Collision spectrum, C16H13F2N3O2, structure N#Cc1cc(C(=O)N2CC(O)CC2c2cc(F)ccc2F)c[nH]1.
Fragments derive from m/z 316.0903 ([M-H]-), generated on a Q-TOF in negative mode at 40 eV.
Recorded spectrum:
m/e	intensity
91.0307	1.00
316.0921	0.46
116.0257	0.45
90.0230	0.33
158.0358	0.33
130.0403	0.31
118.0174	0.30
160.0566	0.28
296.0847	0.27
184.0520	0.27
119.0247	0.26
176.0474	0.22
Ion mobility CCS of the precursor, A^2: 173.4
